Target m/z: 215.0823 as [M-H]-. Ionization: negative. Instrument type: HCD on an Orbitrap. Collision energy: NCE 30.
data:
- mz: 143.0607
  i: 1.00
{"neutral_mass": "216.0899", "formula": "C12H12N2O2", "smiles": "CC(C(=O)O)n1ccnc1-c1ccccc1", "name": "2-(2-phenyl-1H-imidazol-1-yl)propanoic acid"}
